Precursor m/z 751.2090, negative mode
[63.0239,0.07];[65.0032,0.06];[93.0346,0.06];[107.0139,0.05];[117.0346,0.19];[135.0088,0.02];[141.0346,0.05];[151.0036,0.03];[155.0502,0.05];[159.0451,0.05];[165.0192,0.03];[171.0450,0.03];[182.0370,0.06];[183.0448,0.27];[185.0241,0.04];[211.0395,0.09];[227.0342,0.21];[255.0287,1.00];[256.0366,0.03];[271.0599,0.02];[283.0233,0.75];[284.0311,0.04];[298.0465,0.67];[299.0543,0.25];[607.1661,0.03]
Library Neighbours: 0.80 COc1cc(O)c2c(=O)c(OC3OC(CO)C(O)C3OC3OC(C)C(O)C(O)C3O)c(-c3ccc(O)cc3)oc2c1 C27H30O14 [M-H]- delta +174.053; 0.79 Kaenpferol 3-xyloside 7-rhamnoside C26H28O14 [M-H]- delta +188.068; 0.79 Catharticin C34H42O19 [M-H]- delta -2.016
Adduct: [M-H]-
Formula: C34H40O19
Diagnostic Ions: 151.0036 = flavonoid A-ring RDA ion (1,3A-)
Rdbe: 15
Groups: carboxylic acid; ester; phenol; alcohol; methoxy; glycoside; benzene ring
Smiles: COc1cc(O)c2c(=O)c(OC3OC(COC(=O)CC(C)(O)CC(=O)O)C(OC4OC(C)C(O)C(O)C4O)C(O)C3O)c(-c3ccc(O)cc3)oc2c1
Instrument: Orbitrap ID-X, MSn scans merged into one pseudo-MS2
Collision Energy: NCE 20/30/40/60 merged
